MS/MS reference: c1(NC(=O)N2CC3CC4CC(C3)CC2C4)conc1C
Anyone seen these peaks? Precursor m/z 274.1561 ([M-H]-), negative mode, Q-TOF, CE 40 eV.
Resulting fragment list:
# Small peaks (0-5%)
150.126
# Mid-size peaks (5-30%)
91.043,95.025 [C4H3N2O-],95.049,109.005 [C4HN2O2-],124.028 [C5H4N2O2-],205.133,230.167 [C14H20N3-],246.164 [C14H20N3O-]
# Big peaks (30-100%)
96.033 [C4H4N2O-],274.157 [C15H20N3O2-]
